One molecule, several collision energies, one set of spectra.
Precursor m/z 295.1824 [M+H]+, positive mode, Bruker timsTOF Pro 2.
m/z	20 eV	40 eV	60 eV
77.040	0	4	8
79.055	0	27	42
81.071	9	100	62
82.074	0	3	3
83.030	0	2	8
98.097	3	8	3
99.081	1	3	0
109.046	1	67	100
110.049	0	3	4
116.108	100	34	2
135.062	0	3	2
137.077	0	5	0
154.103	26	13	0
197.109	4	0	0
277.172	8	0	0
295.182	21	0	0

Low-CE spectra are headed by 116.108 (C6H14NO+); high-CE spectra are headed by 109.046 (C7H6F+).
Annotate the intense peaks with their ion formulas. 154.103 C9H13FN+, 116.108 C6H14NO+, 109.046 C7H6F+, 81.071 C6H9+
Give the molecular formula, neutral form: C16H23FN2O2
Give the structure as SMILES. O=C(NCCCc1cccc(F)c1)NC1CCCC1CO
